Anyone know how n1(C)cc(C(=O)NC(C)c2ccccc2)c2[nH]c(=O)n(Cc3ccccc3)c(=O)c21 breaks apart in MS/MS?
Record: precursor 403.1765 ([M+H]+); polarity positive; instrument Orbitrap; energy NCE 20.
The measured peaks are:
(300.0980,100),(299.1139,32),(282.0874,16),(105.0694,14) (C8H9+)
